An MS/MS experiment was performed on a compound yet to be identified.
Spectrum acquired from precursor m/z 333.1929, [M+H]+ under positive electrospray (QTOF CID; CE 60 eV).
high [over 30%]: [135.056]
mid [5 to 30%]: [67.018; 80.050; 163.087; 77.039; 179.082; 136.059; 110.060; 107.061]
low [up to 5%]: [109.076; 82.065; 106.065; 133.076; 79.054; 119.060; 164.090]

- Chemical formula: C17H24N4O3
- Structure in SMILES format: CCc1cnc(CNC(=O)c2c3c(nn2CC)C(C)OC(C)C3)o1
